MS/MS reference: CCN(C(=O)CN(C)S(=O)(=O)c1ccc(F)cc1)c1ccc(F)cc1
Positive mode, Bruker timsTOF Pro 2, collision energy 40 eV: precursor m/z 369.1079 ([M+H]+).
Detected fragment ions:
# over 30%
95.030 [C6H4F+] 158.992 [C6H4FO2S+]
# 5 to 30%
123.036 202.034 [C8H9FNO2S+]
